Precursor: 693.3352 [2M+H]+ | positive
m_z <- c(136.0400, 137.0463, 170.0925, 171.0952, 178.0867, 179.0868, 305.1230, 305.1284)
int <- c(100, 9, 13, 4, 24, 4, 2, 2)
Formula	C17H22N4O4
Precursor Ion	C34H45N8O8+
Fragments	178.0867 C10H12NO2+, 170.0925 C7H12N3O2+, 136.0400 C7H6NO2+
Smiles	CCCOc1nc(C)ccc1C(=O)N1CCCC2(C1)NC(=O)NC2=O
Instrument	Bruker timsTOF Pro 2
Collision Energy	60 eV
Ccs	251.4
